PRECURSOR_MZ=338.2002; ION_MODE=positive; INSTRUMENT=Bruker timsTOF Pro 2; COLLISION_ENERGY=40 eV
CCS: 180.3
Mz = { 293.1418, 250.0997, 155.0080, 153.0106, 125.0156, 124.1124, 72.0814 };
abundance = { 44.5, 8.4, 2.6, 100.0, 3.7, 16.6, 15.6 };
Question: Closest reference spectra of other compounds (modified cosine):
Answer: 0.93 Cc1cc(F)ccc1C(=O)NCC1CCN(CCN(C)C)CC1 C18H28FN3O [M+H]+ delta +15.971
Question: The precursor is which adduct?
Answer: [M+H]+
Question: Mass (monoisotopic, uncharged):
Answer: 337.1921
Question: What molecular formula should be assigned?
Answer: C18H28ClN3O
Question: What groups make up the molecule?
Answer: amide; tertiary amine; benzene ring; piperidine; aryl chloride
Question: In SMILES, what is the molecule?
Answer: Cc1cccc(C(=O)NCC2CCN(CCN(C)C)CC2)c1Cl
